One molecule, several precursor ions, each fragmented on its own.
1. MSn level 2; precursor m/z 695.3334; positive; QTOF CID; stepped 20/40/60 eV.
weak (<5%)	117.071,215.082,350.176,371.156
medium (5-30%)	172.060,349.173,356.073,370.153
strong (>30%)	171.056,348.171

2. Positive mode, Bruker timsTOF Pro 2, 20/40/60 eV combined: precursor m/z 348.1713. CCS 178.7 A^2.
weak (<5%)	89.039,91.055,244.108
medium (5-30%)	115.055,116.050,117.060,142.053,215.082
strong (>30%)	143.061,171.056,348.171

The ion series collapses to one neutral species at 347.1631 from 695.3334 as [2M+H]+; 347.1640 from 348.1713 as [M+H]+.
Question: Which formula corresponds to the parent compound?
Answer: C21H21N3O2
Question: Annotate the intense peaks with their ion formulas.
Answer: from the [M+H]+ precursor, 171.056 C10H7N2O+; 143.061 C9H7N2+; 142.053 C9H6N2+; 117.060 C8H7N+; 116.050 C8H6N+
Question: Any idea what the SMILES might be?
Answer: O=C(c1cccc(-n2cccn2)c1)N1CCOC(Cc2ccccc2)C1
Question: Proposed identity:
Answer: 2-benzyl-4-[3-(1H-pyrazol-1-yl)benzoyl]morpholine
